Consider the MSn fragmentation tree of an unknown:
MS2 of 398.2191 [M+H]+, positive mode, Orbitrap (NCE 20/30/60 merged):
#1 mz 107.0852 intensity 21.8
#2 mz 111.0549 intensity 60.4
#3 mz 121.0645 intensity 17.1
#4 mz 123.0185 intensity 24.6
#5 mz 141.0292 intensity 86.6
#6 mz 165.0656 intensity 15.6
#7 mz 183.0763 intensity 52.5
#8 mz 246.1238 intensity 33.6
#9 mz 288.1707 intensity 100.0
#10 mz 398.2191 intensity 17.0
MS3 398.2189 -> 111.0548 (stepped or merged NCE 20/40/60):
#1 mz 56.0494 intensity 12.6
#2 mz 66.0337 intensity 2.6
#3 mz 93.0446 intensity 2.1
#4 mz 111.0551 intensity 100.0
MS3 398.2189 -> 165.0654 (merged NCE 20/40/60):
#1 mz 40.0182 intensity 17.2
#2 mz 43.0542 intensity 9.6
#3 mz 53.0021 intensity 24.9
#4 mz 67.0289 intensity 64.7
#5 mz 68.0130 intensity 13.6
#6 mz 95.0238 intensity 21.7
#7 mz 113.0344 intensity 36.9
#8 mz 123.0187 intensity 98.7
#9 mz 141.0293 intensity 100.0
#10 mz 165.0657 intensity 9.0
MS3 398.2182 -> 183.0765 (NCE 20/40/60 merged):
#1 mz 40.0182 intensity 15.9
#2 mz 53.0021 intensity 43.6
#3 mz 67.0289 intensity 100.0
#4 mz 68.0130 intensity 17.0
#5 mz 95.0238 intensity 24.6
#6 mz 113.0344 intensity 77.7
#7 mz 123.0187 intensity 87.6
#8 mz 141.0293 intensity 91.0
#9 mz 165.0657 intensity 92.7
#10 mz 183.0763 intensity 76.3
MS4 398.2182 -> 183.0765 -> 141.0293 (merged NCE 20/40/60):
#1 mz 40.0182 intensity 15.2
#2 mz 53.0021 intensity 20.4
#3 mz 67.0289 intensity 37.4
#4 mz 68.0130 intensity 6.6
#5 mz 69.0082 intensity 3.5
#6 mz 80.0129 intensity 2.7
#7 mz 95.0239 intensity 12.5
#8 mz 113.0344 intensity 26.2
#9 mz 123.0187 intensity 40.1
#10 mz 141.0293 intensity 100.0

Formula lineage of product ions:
C21H28N5O3+ -(C16H21N3O2)-> C5H7N2O+
C21H28N5O3+ -(C13H19N3O)-> C8H9N2O2+
1. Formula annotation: C21H27N5O3
2. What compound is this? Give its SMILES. CC(C)n1nc(C(=O)N2CC3CCCC3(COc3ncc(C)cn3)C2)ccc1=O
